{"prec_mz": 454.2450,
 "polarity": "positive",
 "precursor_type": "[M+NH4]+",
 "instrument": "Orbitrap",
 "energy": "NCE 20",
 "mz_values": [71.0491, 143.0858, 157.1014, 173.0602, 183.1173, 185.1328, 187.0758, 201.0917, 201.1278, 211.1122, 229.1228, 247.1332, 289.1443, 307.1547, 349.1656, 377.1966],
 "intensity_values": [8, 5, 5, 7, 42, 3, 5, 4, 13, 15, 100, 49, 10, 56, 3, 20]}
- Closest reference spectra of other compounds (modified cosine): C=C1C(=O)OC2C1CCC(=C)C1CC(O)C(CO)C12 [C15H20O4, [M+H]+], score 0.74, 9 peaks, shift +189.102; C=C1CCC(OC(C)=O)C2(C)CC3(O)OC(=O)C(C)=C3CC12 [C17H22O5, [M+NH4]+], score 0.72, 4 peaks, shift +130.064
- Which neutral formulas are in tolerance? C22H36ClF2O2P (+0.5 ppm), C24H34ClFN2S (-0.8 ppm), C23H32O8 (+3.3 ppm), C17H25FN10O3 (+3.8 ppm); 69 CHNOPSFCl formulas within 5 ppm
- Neutral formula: C23H32O8
- Fragmentation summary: 377.1966 C21H29O6+, 307.1547 C17H23O5+, 289.1443 C17H21O4+, 247.1332 C15H19O3+, 229.1228 C15H17O2+
- What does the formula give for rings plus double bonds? 8
- Which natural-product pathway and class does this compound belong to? Terpenoids > Sesquiterpenoids > Germacrane sesquiterpenoids
- Structure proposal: C=C1C(=O)OC2CC(COC(=O)C(C)C)=C(C(C)CCCOC(C)=O)C(OC(C)=O)C12
- Source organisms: Eriophyllum lanatum
